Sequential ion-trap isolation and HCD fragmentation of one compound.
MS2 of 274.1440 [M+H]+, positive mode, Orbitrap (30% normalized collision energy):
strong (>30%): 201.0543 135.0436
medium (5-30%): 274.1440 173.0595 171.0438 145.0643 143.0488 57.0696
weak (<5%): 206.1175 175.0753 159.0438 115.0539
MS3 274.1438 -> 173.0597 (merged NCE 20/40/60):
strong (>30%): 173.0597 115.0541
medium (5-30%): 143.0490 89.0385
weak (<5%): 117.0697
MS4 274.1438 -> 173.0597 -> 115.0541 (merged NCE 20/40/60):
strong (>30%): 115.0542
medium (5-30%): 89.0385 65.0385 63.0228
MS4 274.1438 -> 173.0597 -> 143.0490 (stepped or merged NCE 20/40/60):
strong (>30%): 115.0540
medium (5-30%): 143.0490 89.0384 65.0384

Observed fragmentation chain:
C16H20NO3+ -(C5H11NO)-> C11H9O2+ -(C2H2O2)-> C9H7+
C16H20NO3+ -(C5H11NO)-> C11H9O2+ -(CH2O)-> C10H7O+
{"formula": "C16H19NO3", "class": "Benzodioxoles", "smiles": "CC(C)CNC(=O)C=CC=Cc1ccc2c(c1)OCO2", "name": "Piperlonguminine"}
